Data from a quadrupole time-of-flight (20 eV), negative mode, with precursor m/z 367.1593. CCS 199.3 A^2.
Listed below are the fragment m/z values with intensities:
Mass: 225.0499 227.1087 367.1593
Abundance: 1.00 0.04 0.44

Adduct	[M-H]-
Candidate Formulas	C9H24ClF3N8O2 (+0.8 ppm), C20H24N4OS (-1.4 ppm), C12H22F6N4O2 (+5.1 ppm), C23H20N4O (+7.8 ppm), C23H28S2 (+9.1 ppm); 68 CHNOPSFCl formulas within 10 ppm
Formula	C20H24N4OS
Precursor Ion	C20H23N4OS-
Fragments	225.0499 C13H9N2S-
Groups	amide; tertiary amine; benzene ring; thiophene; pyrazole
Smiles	O=C(NCCN(CC)CC)c1cn(-c2ccccc2)nc1-c1cccs1
